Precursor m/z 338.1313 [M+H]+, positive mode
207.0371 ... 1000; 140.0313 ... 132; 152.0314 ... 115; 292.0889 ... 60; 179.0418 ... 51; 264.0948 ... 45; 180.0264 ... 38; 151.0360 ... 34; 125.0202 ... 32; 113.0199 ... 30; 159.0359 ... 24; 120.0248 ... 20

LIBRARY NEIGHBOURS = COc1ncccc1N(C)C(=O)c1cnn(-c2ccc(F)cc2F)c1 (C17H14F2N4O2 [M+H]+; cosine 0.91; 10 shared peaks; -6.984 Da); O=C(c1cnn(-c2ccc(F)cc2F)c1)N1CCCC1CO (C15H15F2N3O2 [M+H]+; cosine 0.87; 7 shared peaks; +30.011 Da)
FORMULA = C16H17F2N3O3
FRAGMENTS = 292.0889 C14H12F2N3O2+; 264.0948 C13H12F2N3O+; 207.0371 C10H5F2N2O+; 179.0418 C9H5F2N2+
SMILES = CCOC(=O)C(C)N(C)C(=O)c1cnn(-c2ccc(F)cc2F)c1
INSTRUMENT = Bruker timsTOF Pro 2
COLLISION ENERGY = 20/40/60 eV combined
CCS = 177.5
